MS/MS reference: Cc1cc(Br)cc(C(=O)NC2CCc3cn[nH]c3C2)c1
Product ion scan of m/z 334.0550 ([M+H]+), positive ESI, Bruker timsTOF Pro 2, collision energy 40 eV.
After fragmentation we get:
m/z (Th)|RelativeIntensity
94.066|99
121.076|999
168.965|34
196.960|63
